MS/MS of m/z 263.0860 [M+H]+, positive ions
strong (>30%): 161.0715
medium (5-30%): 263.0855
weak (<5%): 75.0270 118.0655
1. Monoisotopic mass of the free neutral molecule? 262.0776
2. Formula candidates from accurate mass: C21H10 (+1.8 ppm), C11H19O3PS (-2.0 ppm), C13H14N2O2S (+4.3 ppm), C10H12F2N2O4 (+8.4 ppm), C8H14F4N2OS (+9.3 ppm); 32 CHNOPSFCl formulas within 10 ppm
3. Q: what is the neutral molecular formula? C13H14N2O2S
4. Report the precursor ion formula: C13H15N2O2S+
5. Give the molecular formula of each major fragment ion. 161.0715 C9H9N2O+
6. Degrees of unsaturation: 8
7. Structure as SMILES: CSCCC(=O)Nc1nc(-c2ccccc2)co1
8. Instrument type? Bruker timsTOF Pro 2
9. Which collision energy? 20 eV
10. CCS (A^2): 160.4
